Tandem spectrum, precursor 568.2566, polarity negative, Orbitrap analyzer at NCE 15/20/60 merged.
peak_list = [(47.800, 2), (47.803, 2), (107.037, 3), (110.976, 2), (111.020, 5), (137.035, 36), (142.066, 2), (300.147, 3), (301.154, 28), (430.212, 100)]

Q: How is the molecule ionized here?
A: [M-H]-
Q: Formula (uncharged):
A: C32H35N5O5
Q: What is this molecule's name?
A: ML-18
Q: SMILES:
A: c1[nH]c2ccccc2c1CC(NC(=O)Nc1ccc([N+](=O)[O-])cc1)C(=O)NCC1(c2ccc(OC)cc2)CCCCC1
